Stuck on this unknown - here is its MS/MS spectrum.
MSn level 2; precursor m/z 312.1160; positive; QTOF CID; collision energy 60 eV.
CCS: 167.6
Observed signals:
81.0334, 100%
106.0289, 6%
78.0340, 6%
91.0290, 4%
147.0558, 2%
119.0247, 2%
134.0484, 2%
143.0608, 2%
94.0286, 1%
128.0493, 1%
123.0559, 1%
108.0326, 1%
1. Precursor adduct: [M+H]+
2. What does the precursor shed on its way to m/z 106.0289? C8H12F2N2O2
3. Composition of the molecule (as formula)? C14H15F2N3O3
4. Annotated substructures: urea; pyridine; furan
5. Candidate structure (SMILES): CN(Cc1ccco1)C(=O)Nc1cccc(OCC(F)F)n1
